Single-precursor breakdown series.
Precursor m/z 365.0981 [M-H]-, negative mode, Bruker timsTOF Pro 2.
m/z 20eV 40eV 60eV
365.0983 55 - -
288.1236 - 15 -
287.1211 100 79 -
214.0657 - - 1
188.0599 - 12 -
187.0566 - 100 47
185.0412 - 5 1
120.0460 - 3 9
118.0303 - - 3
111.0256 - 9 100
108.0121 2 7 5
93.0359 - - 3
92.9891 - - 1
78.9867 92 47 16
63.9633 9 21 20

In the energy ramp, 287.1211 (C16H16FN2O2-) starts as the base peak and 111.0256 (C6H4FO-) ends as it.
Formula: C17H19FN2O4S
Name: N-{[4-(4-fluorophenoxy)phenyl]methyl}-2-(N-methylmethanesulfonamido)acetamide
Smiles: CN(CC(=O)NCc1ccc(Oc2ccc(F)cc2)cc1)S(C)(=O)=O
